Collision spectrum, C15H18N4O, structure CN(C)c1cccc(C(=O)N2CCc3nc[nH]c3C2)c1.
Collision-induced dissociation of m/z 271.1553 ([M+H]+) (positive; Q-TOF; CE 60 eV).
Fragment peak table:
mz,intensity
77.039,77
80.050,100
91.055,33
104.050,40
105.057,52
106.065,35
107.073,42
120.081,67
